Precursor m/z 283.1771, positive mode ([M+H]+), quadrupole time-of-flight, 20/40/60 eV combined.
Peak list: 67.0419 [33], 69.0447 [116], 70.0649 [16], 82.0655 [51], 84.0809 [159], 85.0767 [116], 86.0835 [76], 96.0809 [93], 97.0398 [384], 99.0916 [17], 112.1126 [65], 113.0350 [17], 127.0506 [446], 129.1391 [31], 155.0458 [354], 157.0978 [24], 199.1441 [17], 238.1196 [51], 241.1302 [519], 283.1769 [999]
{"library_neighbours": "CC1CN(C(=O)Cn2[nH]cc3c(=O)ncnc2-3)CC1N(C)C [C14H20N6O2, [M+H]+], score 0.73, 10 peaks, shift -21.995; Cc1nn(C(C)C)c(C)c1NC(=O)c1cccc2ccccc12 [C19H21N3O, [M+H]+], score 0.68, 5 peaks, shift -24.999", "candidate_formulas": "C13H22N4O3 (+2.2 ppm), C11H27N2O4P (-3.6 ppm), C13H22F4N2 (-7.4 ppm); 11 CHNOPSFCl formulas within 10 ppm", "formula": "C13H22N4O3", "precursor_ion": "C13H23N4O3+", "fragments": "241.1302 C10H17N4O3+; 155.0458 C6H7N2O3+; 127.0506 C5H7N2O2+; 97.0398 C4H5N2O+; 96.0809 C6H10N+; 85.0767 C4H9N2+; 84.0809 C5H10N+; 69.0447 C3H5N2+", "smiles": "Cc1noc(COCC(=O)N2CC(C)C(N(C)C)C2)n1", "name": "1-[3-(dimethylamino)-4-methylpyrrolidin-1-yl]-2-[(3-methyl-1,2,4-oxadiazol-5-yl)methoxy]ethan-1-one"}
